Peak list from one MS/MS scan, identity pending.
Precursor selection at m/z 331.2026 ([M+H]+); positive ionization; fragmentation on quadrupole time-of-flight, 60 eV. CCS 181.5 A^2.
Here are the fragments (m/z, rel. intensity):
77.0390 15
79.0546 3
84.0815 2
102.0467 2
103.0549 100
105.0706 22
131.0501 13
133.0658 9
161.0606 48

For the [M+H]+ case the neutral comes to 331.2026 - 1.0073 = 330.1953 Da.
Searched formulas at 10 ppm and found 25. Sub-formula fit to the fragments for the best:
C12H26N8OS +0.9 ppm, 71%
C19H26N2O3 +3.0 ppm, 100%
C24H26O -9.2 ppm, 77%
Evidence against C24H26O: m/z 161.0606 is matched only by C10H9O2+ from C19H26N2O3.
Fragments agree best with C19H26N2O3, which has 8 rings plus double bonds and a +3.0 ppm error.
What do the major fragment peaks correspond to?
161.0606 C10H9O2+, loss of C9H18N2O
131.0501 C9H7O+, loss of C10H20N2O2
105.0706 C8H9+, loss of C11H18N2O3
103.0549 C8H7+, loss of C11H20N2O3
77.0390 C6H5+, loss of C13H22N2O3; phenyl
Fragment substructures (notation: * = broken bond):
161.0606 *C(=O)c1cccc2c1CCOC2
131.0501 *c1cccc2c1CCOC2
The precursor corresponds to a C19H26N2O3 species with structure CCNC(=O)CC1CCCCN1C(=O)c1cccc2c1CCOC2.
